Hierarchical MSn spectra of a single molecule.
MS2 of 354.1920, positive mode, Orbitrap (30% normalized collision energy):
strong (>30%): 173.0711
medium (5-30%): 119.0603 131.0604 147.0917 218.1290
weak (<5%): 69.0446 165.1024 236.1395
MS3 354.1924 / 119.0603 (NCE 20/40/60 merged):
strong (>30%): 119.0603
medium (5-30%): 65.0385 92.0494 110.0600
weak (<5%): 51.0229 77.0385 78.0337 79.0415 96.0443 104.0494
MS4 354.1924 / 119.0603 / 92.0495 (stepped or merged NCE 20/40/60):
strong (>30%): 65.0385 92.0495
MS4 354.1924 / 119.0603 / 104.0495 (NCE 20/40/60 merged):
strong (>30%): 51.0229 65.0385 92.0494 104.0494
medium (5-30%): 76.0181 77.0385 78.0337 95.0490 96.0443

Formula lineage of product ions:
C19H24N5O2+, minus C12H17N3O2 gives C7H7N2+, minus CHN gives C6H6N+
C19H24N5O2+, minus C12H17N3O2 gives C7H7N2+, minus HN gives C7H6N+
Which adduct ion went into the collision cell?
[M+H]+
Chemical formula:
C19H23N5O2
Annotation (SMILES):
O=C(CCn1ccc2cccnc21)NC1CC(Cn2cccn2)CC1O
